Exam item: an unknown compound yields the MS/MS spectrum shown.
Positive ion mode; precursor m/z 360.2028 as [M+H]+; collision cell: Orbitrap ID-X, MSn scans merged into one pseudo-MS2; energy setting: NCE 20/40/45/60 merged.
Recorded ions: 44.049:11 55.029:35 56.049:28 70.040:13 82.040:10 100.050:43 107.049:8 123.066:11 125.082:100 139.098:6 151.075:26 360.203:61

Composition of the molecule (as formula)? C18H25N5O3. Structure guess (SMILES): COc1ccc(CC(C)CNC(=O)N2CCn3cnnc3C2)cc1OC.
